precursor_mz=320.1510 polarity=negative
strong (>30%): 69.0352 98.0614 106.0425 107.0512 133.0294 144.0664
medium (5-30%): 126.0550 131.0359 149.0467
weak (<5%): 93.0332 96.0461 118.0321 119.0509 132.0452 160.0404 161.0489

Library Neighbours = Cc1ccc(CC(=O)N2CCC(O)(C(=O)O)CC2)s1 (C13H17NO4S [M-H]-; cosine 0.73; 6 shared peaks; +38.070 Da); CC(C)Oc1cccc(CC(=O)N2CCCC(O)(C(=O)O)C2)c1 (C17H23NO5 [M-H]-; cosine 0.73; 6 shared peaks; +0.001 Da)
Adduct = [M-H]-
Candidate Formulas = C17H23NO5 (+2.0 ppm), C11H24N5O4P (+5.2 ppm), C10H20FN7O4 (+6.8 ppm), C21H23NS (+9.8 ppm); 26 CHNOPSFCl formulas within 10 ppm
Formula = C17H23NO5
Smiles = C1CN(C(=O)Cc2ccccc2OC(C)C)CCC1(O)C(=O)O
Instrument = Bruker timsTOF Pro 2
Collision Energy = 60 eV
Ccs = 180.4
